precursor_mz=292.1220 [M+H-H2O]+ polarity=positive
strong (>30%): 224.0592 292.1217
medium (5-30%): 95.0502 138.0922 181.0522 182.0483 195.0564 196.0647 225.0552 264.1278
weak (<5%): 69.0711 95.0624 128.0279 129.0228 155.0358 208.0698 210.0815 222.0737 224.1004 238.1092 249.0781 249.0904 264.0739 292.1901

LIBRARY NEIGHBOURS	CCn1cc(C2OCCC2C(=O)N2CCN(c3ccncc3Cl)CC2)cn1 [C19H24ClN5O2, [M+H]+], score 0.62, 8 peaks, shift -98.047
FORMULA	C15H20ClN3O2
NEUTRAL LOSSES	CO (carbon monoxide) to 264.1278
SMILES	CC(O)(C(=O)N1CCN(c2ncccc2Cl)CC1)C1CC1
NAME	1-[4-(3-chloropyridin-2-yl)piperazin-1-yl]-2-cyclopropyl-2-hydroxypropan-1-one
INSTRUMENT	Bruker timsTOF Pro 2
COLLISION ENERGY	20 eV
CCS	165.4
